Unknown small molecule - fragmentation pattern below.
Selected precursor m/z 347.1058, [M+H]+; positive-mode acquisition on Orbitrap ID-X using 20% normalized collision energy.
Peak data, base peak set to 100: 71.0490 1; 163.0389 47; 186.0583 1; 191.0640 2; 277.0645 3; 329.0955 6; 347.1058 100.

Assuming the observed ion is [M+H]+, M is 347.1058 - 1.0073 = 346.0985 Da.
My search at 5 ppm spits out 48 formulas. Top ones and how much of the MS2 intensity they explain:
C15H20F2N2OS2 0.0 ppm, 98%
C16H20ClFO5 +0.6 ppm, 95%
C17H18N2O4S -0.6 ppm, 100%
C15H20FO6P +1.1 ppm, 95%
C11H19N6O3PS +2.4 ppm, 100%
Result: C17H18N2O4S (-0.6 ppm, RDBE 10). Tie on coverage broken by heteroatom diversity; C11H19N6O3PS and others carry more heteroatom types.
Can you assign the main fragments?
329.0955 C17H17N2O3S+, loss of water (H2O)
277.0645 C13H13N2O3S+, loss of C4H6O
163.0389 C9H7O3+, loss of C8H12N2OS
Substructure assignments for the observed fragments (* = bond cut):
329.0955 *C(=O)Cc1cccc(C(=O)Nc2ncc(CC3CCCO3)s2)c1
277.0645 *Cc1cnc(NC(=O)c2cccc(CC(=O)O)c2)s1
163.0389 *C(=O)c1cccc(CC(=O)O)c1
With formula C17H18N2O4S, the structure that explains the spectrum is O=C(O)Cc1cccc(C(=O)Nc2ncc(CC3CCCO3)s2)c1.
